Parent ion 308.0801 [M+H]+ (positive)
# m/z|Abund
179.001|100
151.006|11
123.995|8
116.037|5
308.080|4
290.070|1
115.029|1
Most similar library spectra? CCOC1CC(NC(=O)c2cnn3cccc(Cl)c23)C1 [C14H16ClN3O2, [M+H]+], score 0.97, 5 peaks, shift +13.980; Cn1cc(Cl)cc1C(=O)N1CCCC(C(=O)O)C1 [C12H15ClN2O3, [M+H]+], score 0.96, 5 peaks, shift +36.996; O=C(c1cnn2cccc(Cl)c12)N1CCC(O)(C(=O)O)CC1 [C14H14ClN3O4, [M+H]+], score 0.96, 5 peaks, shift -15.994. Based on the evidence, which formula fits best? C14H14ClN3O3. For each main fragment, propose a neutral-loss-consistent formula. 179.001 C8H4ClN2O+; 151.006 C7H4ClN2+; 116.037 C7H4N2+. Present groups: carboxylic acid, amide, pyridine, piperidine, pyrazole, aryl chloride. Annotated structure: O=C(O)C1CCCN(C(=O)c2cnn3cccc(Cl)c23)C1. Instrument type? Bruker timsTOF Pro 2. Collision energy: 20/40/60 eV combined. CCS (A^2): 162.4.
